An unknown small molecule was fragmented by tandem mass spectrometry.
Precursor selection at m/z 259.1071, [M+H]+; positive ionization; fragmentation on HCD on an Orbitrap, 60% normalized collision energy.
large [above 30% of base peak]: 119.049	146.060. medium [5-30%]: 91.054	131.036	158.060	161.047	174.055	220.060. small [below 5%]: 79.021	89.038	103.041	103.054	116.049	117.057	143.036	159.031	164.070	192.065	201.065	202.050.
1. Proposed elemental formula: C14H14N2O3
2. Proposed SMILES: c12ccc(OC)cc1cc(C(=O)NC1CC1)c(=O)[nH]2
